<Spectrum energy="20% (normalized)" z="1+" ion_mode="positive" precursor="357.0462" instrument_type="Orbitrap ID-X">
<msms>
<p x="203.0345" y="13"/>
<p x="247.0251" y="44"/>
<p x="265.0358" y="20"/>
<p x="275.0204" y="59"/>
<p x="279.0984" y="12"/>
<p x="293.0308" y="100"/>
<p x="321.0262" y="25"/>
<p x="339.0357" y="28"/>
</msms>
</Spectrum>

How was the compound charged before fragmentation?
[M+H]+
Which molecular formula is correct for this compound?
C14H12O11
Compound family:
Benzene and substituted derivatives
Structure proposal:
O=C(O)CC(C(=O)O)C1c2c(cc(O)c(O)c2O)C(=O)OC1C(=O)O
Common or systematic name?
(2R)-2-[(3S)-3-carboxy-5,6,7-trihydroxy-1-oxo-3,4-dihydro-1H-2-benzopyran-4-yl]butanedioic acid
